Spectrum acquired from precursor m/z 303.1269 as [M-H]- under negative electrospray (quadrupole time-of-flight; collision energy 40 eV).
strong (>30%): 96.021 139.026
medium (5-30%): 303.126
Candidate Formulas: C9H23Cl2FN6 (-1.2 ppm), C15H17FN4O2 (+2.0 ppm), C10H20N6O3S (+7.9 ppm), C12H21FN4O2S (-9.0 ppm); 34 CHNOPSFCl formulas within 10 ppm
Formula: C15H17FN4O2
Fragments: 139.026 C4H3N4O2-
Smiles: O=C(NCc1n[nH]c(=O)[nH]1)C1(c2ccc(F)cc2)CCCC1
